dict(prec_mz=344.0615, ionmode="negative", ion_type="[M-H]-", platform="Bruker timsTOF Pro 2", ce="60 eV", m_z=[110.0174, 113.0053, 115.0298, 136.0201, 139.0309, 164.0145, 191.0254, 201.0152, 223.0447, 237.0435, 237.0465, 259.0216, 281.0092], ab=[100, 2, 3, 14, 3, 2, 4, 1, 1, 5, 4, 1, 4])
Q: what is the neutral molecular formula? C17H13ClFN3O2. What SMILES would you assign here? COc1ccc(C(=O)Nc2cnn(-c3ccccc3Cl)c2)cc1F.
